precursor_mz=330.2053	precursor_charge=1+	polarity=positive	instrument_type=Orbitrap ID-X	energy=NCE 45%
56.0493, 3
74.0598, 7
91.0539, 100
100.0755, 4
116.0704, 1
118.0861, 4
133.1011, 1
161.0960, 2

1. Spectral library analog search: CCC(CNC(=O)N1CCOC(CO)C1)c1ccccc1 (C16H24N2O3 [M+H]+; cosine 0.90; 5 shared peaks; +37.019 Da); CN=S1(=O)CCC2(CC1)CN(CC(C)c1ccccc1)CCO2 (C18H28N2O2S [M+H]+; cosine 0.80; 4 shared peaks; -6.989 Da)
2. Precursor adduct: [M+H]+
3. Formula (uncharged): C20H27NO3
4. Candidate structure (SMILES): Cc1ccc(OCC(O)CN(CCO)Cc2ccccc2)c(C)c1
